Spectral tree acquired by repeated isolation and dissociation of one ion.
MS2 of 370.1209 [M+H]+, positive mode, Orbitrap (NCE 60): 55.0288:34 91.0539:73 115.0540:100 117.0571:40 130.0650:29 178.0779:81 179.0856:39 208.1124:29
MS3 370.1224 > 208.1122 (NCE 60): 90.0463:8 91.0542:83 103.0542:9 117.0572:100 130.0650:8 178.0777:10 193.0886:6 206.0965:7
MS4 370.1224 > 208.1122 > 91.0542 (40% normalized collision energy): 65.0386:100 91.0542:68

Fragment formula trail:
C19H20N3O3S+ -(C4H6N2O3S)-> C15H14N+ -(C8H7N)-> C7H7+
FORMULA	C19H19N3O3S
SMILES	Cc1onc(N)c1S(=O)(=O)N1Cc2ccccc2C(c2ccccc2)C1
NAME	5-methyl-4-[(4-phenyl-1,2,3,4-tetrahydroisoquinolin-2-yl)sulfonyl]-1,2-oxazol-3-amine
